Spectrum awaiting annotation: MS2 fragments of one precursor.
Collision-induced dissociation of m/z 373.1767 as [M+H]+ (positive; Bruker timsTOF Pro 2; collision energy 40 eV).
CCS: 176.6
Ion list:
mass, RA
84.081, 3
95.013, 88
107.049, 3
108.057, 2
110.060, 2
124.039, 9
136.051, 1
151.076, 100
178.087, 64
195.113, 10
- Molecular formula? C20H24N2O5
- Please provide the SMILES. COc1ccc(CC(=O)NC2CCN(C(=O)c3ccoc3)CC2)cc1OC
- Name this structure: 2-(3,4-dimethoxyphenyl)-N-[1-(furan-3-carbonyl)piperidin-4-yl]acetamide
